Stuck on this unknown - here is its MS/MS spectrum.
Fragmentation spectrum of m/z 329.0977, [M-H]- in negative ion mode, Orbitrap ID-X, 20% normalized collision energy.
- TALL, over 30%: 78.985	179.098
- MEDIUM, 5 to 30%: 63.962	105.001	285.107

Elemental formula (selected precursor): C14H18FN2O4S-
Deduce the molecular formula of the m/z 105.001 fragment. C3H5O2S-
Which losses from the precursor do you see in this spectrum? CO2 (carbon dioxide) to 285.107
State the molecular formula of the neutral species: C14H19FN2O4S
Molecular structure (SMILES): O=C(O)CS(=O)(=O)CCN1CCN(c2ccc(F)cc2)CC1
